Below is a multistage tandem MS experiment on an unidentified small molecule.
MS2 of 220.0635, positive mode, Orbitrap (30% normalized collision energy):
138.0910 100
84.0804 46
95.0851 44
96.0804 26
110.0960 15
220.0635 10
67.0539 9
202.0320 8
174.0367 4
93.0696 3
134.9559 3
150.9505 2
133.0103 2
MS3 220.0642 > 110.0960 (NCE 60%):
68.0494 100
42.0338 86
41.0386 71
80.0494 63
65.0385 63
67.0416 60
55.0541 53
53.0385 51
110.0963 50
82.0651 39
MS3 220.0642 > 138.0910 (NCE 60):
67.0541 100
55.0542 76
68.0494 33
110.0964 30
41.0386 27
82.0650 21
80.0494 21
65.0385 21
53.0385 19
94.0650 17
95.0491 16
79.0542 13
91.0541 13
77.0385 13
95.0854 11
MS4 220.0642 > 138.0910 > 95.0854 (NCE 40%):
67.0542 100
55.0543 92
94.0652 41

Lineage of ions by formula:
C8H14NO4S+ -(CH2O4S)-> C7H12N+
C8H14NO4S+ -(H2O3S)-> C8H12NO+ -(CHNO)-> C7H11+
ADDUCT	[M+H]+
FORMULA	C8H13NO4S
SMILES	OC(=O)C1CC2(C)CCCN2S1(=O)=O
